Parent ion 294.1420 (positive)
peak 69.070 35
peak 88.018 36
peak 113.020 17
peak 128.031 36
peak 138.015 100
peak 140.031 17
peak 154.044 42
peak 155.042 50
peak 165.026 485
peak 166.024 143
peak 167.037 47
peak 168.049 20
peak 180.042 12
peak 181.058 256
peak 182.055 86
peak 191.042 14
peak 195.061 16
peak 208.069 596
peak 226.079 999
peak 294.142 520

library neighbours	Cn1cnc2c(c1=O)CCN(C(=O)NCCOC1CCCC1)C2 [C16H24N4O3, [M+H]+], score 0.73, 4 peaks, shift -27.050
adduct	[M+H]+
formula	C15H17F2N3O
smiles	OCCN(c1cnc2cc(F)c(F)cc2n1)C1CCCC1
instrument	Bruker timsTOF Pro 2
collision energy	stepped 20/40/60 eV
ccs	164.6
